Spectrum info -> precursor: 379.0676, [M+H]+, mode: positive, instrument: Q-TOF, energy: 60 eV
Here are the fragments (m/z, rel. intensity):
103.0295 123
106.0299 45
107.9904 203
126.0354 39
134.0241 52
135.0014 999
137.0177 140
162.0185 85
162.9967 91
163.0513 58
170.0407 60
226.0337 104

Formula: C16H12F2N4O3S
Smiles: NC(=O)c1ccc(OCC(F)F)c(NC(=O)c2nc3cccnc3s2)c1
